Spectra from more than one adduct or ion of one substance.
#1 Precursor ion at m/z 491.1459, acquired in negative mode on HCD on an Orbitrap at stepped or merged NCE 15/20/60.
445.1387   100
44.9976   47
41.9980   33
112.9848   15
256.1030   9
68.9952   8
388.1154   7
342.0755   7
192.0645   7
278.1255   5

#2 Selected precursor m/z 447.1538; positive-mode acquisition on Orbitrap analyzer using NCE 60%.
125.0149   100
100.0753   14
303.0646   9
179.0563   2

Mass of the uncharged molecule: 446.1477 from 491.1459 as [M+HCOO]-, 446.1465 from 447.1538 as [M+H]+.
1. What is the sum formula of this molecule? C20H23ClN6O4
2. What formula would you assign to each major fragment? from the [M+HCOO]- precursor, 445.1387 C20H22ClN6O4-, 278.1255 C12H16N5O3-, 41.9980 CNO-
3. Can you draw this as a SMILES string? Cn1c(=O)n(Cc2ccc(Cl)cc2)c(=O)c2c1nc(CN1CCOCC1)n2CC(N)=O
